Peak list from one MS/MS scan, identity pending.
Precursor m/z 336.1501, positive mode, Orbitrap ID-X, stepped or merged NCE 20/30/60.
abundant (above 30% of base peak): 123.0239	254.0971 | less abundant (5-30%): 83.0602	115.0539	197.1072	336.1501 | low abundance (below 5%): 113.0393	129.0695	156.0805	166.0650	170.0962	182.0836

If [M+H]+ is correct, the neutral compound is 336.1501 - 1.0073 = 335.1428 Da.
Taking C20H18FN3O from the 22 candidates at 5 ppm (-1.7 ppm error, RDBE 13).
Assign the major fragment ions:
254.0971 C16H13FNO+, loss of C4H6N2
197.1072 C13H13N2+, loss of C7H6FNO
123.0239 C7H4FO+, loss of C13H15N3
115.0539 C9H7+, loss of C11H12FN3O
83.0602 C4H7N2+, loss of C16H12FNO
Interpreted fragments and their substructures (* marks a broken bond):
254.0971 *C1CN(C(=O)c2ccccc2F)Cc2ccccc21
197.1072 *Cc1ccccc1C(C*)c1cnn(C)c1
123.0239 *C(=O)c1ccccc1F
83.0602 *c1cnn(C)c1
Structure: Cn1cc(C2CN(C(=O)c3ccccc3F)Cc3ccccc32)cn1 (C20H18FN3O).
